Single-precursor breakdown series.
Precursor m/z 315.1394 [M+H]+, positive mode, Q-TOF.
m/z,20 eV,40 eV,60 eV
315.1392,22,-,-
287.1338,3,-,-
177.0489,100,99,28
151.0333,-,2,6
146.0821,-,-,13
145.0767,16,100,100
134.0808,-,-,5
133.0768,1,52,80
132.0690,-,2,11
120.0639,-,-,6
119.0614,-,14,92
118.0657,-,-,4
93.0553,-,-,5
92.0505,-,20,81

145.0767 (C9H9N2+) becomes the base peak at high energy, while 177.0489 (C9H9N2S+) holds that role at low energy.
1. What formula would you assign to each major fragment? 177.0489 C9H9N2S+; 145.0767 C9H9N2+; 133.0768 C8H9N2+; 132.0690 C8H8N2+; 119.0614 C7H7N2+
2. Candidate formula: C15H18N6S
3. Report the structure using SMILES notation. Cc1cccn2cc(CSc3nnnn3C3CCCC3)nc12
4. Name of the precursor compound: 1-cyclopentyl-5-[({8-methylimidazo[1,2-a]pyridin-2-yl}methyl)sulfanyl]-1H-1,2,3,4-tetrazole
